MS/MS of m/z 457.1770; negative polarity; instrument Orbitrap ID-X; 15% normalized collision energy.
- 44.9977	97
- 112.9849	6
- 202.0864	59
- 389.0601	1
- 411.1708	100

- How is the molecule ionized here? [M+HCOO]-
- Proposed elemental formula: C26H24N2O3
- Which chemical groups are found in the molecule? lactone; urea; benzene ring; piperidine
- Tentative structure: N(C(=O)N1CCC2(CC1)OC(=O)c1ccccc12)C(c1ccccc1)c1ccccc1
